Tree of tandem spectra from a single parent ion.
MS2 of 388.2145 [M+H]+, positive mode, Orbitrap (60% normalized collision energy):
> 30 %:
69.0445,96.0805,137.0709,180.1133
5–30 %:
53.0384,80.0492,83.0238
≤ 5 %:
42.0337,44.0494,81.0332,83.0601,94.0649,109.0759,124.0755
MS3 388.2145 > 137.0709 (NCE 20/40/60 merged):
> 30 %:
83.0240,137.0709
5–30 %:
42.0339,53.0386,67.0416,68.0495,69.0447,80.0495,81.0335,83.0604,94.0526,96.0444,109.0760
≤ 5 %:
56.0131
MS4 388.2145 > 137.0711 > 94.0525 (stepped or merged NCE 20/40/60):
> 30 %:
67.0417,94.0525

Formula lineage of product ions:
C20H27FN5O2+ -(C13H18FN3O)-> C7H9N2O+ -(C2H3O)-> C5H6N2+
Question: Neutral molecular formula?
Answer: C20H26FN5O2
Question: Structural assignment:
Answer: Cc1noc(C2CCN(CC(=O)N3CCN(c4ccccc4F)CC3)CC2)n1
